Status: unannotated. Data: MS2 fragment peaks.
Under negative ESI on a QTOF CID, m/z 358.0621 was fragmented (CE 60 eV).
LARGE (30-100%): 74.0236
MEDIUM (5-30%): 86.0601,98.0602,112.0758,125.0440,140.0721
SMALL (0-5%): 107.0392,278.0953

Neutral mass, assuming [M-H]-: 358.0621 + 1.0073 = 359.0694 Da.
Taking C16H19Cl2NO4 from the 118 candidates at 10 ppm (+0.7 ppm error, RDBE 7).
Assigned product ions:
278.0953 C15H17ClNO2-, loss of CHClO2
140.0721 C7H10NO2-, loss of C9H8Cl2O2
112.0758 C6H10NO-, loss of C10H8Cl2O3
107.0392 C6H5NO-, loss of C10H13Cl2O3
98.0602 C5H8NO-, loss of C11H10Cl2O3
86.0601 C4H8NO-, loss of C12H10Cl2O3
74.0236 C2H4NO2-, loss of C14H14Cl2O2; glycinate
Substructure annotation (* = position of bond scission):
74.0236 *N(*)CC(=O)O
Verdict: 2-{N-[2-(2,4-dichlorophenyl)ethyl]-2-(oxolan-3-yl)acetamido}acetic acid, formula C16H19Cl2NO4, SMILES O=C(O)CN(CCc1ccc(Cl)cc1Cl)C(=O)CC1CCOC1.
